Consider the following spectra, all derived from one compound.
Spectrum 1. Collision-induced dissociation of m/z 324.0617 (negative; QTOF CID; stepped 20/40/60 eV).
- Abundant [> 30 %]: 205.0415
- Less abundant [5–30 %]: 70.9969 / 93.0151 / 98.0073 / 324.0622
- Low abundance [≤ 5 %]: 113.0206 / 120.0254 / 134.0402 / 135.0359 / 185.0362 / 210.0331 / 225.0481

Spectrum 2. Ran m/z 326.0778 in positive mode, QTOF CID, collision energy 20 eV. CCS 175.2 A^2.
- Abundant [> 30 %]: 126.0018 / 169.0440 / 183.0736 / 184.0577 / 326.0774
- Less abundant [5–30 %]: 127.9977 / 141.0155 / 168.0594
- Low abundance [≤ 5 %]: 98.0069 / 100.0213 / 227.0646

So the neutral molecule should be 325.0690 from 324.0617 as [M-H]-, 325.0705 from 326.0778 as [M+H]+.
Formula: C14H13F2N3O2S
Fragments: from the [M+H]+ precursor, 184.0577 C9H8F2NO+, 183.0736 C9H9F2N2+, 168.0594 C7H10N3S+, 141.0155 C7H3F2O+, 100.0213 C4H6NS+
Smiles: Cc1ncsc1C(=O)NCCNC(=O)c1ccc(F)cc1F
